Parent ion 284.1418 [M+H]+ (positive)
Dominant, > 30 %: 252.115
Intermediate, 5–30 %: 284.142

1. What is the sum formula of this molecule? C15H22ClNO2
2. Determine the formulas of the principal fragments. 252.115 C14H19ClNO+
3. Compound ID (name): S-Metolachlor
4. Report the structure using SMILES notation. CCc1cccc(C)c1N(C(=O)CCl)C(C)COC
5. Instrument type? Orbitrap ID-X
6. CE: NCE 15
